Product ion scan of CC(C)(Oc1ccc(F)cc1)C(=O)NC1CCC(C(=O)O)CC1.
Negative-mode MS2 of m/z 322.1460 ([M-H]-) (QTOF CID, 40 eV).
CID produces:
strong (>30%): 111.025
medium (5-30%): 110.041 210.113
weak (<5%): 152.071 236.109
CCS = 187.5
